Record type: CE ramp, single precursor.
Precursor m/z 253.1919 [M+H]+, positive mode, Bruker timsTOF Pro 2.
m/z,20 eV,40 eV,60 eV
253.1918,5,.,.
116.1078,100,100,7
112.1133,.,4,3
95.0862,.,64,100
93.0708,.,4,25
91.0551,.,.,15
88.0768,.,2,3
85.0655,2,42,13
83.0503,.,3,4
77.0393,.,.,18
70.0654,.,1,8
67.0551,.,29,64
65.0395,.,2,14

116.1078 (C6H14NO+) is most intense at low collision energy but is overtaken by 95.0862 (C7H11+) at high collision energy.
{"fragments": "116.1078 C6H14NO+; 95.0862 C7H11+; 93.0708 C7H9+; 91.0551 C7H7+; 85.0655 C5H9O+; 77.0393 C6H5+; 67.0551 C5H7+; 65.0395 C5H5+", "formula": "C14H24N2O2", "smiles": "CN(C(=O)NC12CCC(CC1)C2)C1CCOCC1"}
